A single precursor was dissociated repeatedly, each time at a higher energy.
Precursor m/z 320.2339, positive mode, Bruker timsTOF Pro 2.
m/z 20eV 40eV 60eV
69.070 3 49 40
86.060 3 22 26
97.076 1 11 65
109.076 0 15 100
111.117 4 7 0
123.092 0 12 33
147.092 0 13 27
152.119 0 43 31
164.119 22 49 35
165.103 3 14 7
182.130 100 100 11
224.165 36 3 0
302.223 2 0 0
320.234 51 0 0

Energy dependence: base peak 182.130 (C9H16N3O+) at low CE -> 109.076 (C6H9N2+) at high CE.
Question: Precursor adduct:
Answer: [M+H]+
Question: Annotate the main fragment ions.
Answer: 224.165 C13H22NO2+, 182.130 C9H16N3O+, 165.103 C9H13N2O+, 164.119 C9H14N3+, 152.119 C8H14N3+, 147.092 C9H11N2+, 123.092 C7H11N2+, 109.076 C6H9N2+
Question: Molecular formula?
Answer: C18H29N3O2
Question: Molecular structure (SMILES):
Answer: Cc1nn(C)cc1C1OCCC1NC(=O)C1CC(C(C)(C)C)C1
